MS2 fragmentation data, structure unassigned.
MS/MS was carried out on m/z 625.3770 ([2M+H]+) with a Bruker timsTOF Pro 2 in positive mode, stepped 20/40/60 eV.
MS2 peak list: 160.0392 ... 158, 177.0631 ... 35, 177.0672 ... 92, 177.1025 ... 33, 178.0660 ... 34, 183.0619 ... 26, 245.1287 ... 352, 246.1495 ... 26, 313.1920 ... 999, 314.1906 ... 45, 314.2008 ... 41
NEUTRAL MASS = 312.1838
PRECURSOR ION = C38H49N4O4+
FORMULA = C19H24N2O2
RDBE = 9
GROUPS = amide, benzene ring
SMILES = O=C(Cc1noc2ccccc12)N(C1CCCC1)C1CCCC1
